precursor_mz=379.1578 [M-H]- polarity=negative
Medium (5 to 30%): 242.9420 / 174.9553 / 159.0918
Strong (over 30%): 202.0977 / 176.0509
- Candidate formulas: C15H29ClN4O3S (+0.5 ppm), C21H21FN4O2 (+0.6 ppm), C18H30F2O2S2 (-1.2 ppm), C14H21FN10S (-1.2 ppm), C18H25ClF4N2 (+2.2 ppm); 48 CHNOPSFCl formulas within 5 ppm
- Molecular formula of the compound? C21H21FN4O2
- Write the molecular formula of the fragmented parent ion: C21H20FN4O2-
- Putative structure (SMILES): C(Cc1c[nH]c2ccccc12)NC(=O)NC1CC(=O)N(c2ccc(F)cc2)C1
- Which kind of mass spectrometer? Orbitrap ID-X
- Which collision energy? NCE 20%
